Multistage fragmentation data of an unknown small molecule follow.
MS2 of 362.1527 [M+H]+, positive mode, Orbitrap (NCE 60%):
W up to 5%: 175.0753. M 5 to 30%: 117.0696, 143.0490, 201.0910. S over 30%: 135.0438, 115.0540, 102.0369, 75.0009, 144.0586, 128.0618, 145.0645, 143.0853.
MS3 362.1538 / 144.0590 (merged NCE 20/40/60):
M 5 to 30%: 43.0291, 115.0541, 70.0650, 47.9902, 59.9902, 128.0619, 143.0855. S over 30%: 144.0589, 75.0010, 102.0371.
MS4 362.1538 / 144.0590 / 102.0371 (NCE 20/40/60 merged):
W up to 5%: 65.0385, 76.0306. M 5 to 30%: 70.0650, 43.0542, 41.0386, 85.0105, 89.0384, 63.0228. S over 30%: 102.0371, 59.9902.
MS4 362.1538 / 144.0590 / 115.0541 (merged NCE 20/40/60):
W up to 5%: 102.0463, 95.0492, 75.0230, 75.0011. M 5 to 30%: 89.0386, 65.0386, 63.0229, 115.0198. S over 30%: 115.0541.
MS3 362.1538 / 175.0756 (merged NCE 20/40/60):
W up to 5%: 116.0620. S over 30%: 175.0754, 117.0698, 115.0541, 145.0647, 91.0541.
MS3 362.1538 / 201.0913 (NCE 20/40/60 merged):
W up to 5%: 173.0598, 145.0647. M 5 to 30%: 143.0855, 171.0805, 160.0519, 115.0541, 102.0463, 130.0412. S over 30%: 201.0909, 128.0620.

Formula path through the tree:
C18H24N3O3S+, minus C13H14O3 gives C5H10N3S+, minus CH2N2 gives C4H8NS+
C18H24N3O3S+, minus C7H13N3OS gives C11H11O2+
C18H24N3O3S+, minus C5H11N3OS gives C13H13O2+
{"formula": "C18H23N3O3S", "smiles": "CCCc1nsc(NCC2(c3ccc4c(c3)OCO4)CCOCC2)n1"}
